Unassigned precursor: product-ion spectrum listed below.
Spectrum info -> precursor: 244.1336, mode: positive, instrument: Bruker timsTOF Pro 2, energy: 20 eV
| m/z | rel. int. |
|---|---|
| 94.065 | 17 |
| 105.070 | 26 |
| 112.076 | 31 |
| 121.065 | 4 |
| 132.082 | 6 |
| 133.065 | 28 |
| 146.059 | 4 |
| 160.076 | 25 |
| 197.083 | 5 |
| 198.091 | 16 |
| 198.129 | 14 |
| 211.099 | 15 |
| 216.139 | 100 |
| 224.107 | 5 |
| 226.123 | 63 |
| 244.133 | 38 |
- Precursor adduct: [M+H]+
- For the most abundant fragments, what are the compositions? 226.123 C15H16NO+; 216.139 C14H18NO+; 198.091 C13H12NO+; 160.076 C10H10NO+; 133.065 C9H9O+; 112.076 C6H10NO+; 105.070 C8H9+; 94.065 C6H8N+
- Which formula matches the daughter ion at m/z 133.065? C9H9O+
- What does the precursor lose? H2O (water) to 226.123, CO (carbon monoxide) to 216.139
- Neutral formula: C15H17NO2
- Which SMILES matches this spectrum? c1ccc2c(c1)CC2C(=O)N1CC(O)C2(CC2)C1
